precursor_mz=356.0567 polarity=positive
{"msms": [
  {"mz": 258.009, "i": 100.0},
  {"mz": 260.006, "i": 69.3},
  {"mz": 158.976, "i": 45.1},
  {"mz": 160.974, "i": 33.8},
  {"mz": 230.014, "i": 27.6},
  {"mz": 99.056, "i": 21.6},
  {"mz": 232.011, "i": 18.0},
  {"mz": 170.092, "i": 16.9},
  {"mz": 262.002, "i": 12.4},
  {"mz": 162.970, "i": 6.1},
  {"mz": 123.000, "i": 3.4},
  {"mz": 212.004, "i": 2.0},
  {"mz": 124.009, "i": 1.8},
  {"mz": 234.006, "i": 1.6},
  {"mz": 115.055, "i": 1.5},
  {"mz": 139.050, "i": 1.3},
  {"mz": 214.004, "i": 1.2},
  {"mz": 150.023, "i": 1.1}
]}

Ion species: [M+H]+
State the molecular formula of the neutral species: C15H15Cl2N3O3
List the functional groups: amide, benzene ring, aryl chloride
Tentative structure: Cc1cc(NC(=O)CN(C)C(=O)Cc2ccc(Cl)c(Cl)c2)no1
Instrument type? Bruker timsTOF Pro 2
CE: 20/40/60 eV combined
CCS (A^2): 172.2
